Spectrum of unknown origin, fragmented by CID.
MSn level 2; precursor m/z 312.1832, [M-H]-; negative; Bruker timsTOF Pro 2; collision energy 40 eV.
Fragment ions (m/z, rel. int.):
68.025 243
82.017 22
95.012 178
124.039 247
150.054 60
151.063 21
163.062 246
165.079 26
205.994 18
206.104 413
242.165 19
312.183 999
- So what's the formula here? C17H23N5O
- Anyone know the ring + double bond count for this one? 9
- Translate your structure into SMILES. Cc1ccc(CN2CCC(CNC(=O)c3c[nH]nn3)CC2)cc1
